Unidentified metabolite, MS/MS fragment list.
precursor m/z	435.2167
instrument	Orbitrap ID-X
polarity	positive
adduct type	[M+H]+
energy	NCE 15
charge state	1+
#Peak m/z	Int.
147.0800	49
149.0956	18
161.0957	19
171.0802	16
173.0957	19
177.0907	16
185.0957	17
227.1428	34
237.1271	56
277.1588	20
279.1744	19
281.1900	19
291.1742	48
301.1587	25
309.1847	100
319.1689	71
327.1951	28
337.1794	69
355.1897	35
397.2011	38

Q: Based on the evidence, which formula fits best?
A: C24H31FO6
Q: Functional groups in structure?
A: ester, ketone, alcohol, steroid-type tetracycle
Q: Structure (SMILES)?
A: CC(=O)OCC(=O)C1(O)C(C)CC2C3CCC4=CC(=O)C=CC4(C)C3(F)C(O)CC21C
Q: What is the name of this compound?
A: Dexamethasone acetate
